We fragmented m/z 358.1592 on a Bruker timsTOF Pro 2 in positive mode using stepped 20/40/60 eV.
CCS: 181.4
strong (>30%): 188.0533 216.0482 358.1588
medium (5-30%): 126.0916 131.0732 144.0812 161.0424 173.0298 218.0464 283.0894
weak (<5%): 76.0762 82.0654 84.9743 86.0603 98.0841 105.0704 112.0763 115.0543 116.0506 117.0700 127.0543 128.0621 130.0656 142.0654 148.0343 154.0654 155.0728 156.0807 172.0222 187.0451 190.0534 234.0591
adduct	[M+H]+
formula	C19H23N3O2S
smiles	Cc1ccc(-c2nc(C(=O)N3CC4OCCN(C)C4C3)cs2)c(C)c1
